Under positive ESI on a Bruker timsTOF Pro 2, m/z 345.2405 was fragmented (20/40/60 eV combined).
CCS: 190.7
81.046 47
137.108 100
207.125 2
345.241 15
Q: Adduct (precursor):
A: [M+H]+
Q: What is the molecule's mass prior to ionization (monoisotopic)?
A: 344.2325
Q: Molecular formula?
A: C18H28N6O
Q: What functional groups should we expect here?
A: amide, tertiary amine, pyrrolidine, pyrazole
Q: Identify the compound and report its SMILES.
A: Cc1c(C2CN(Cc3cnn(CC(C)C)c3)CC2C(N)=O)cnn1C
